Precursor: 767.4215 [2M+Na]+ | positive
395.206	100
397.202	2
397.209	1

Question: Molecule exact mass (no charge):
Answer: 372.2161
Question: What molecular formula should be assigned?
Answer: C20H28N4O3
Question: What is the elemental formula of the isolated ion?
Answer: C40H56N8NaO6+
Question: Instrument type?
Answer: Bruker timsTOF Pro 2
Question: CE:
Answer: 40 eV
Question: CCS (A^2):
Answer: 282.6
